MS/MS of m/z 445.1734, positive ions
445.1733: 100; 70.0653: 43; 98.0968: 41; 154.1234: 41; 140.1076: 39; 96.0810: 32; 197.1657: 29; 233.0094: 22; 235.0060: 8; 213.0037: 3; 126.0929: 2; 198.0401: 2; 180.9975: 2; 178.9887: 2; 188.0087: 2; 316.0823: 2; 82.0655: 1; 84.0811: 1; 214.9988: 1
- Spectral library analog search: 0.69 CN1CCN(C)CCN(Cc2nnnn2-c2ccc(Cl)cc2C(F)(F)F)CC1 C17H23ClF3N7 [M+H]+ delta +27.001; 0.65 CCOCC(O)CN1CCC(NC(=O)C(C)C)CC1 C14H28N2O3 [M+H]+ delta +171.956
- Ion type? [M+H]+
- Neutral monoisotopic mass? 444.1652
- Which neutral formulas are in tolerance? C19H24ClF3N6O (+2.0 ppm), C16H31Cl2FN6OS (+4.5 ppm), C15H25N8O6P (+6.0 ppm); 223 CHNOPSFCl formulas within 10 ppm
- Molecular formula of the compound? C19H24ClF3N6O
- Determine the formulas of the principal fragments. 197.1657 C11H21N2O+; 154.1234 C9H16NO+; 140.1076 C8H14NO+; 98.0968 C6H12N+; 96.0810 C6H10N+; 70.0653 C4H8N+
- Structural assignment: CC1COCCN1C1CCN(Cc2nnnn2-c2ccc(Cl)cc2C(F)(F)F)CC1
- Which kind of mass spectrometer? Bruker timsTOF Pro 2
- Collision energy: 20/40/60 eV combined
- Collision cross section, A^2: 195.8
